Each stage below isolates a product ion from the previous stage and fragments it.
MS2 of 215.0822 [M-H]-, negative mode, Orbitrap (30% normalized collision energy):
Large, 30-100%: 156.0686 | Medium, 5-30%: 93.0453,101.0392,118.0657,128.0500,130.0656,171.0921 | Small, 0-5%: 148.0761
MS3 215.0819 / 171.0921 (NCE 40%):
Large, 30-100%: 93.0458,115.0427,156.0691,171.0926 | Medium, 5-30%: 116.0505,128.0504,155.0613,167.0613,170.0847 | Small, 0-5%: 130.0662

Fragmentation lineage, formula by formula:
C12H11N2O2-, minus CO2 gives C11H11N2-
From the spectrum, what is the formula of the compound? C12H12N2O2
Suggested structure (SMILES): Cc1nn(CC(=O)O)cc1-c1ccccc1
